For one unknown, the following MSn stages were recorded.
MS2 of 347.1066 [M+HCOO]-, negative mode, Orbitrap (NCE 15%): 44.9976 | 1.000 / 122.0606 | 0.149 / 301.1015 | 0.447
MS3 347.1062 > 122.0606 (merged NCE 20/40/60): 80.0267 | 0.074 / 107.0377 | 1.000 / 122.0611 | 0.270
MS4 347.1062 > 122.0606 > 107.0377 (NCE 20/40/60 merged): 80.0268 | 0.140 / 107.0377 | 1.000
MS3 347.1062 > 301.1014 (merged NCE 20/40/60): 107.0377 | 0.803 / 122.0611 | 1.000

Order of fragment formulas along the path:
C17H19N2O4S- -(C10H11NO3S)-> C7H8NO- -(CH3)-> C6H5NO-
C17H19N2O4S- -(CH2O2)-> C16H17N2O2S-
What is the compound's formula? C16H18N2O2S. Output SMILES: COc1cccc(NC(=O)NCC2(c3cccs3)CC2)c1.
